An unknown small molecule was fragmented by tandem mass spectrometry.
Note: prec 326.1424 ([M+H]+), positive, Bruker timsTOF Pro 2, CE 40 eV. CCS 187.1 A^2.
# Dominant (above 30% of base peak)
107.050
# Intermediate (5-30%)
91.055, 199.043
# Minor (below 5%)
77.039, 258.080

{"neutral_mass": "325.1348", "fragments": "199.043 C9H11O3S+; 107.050 C7H7O+; 91.055 C7H7+", "diagnostic_ions": "91.055 = benzyl/tropylium", "formula": "C16H23NO4S", "rdbe": "6", "groups": "alcohol; secondary amine; benzene ring", "smiles": "C12(CCC1)CC(NCc1ccc(S(=O)(=O)CCO)cc1)CO2"}
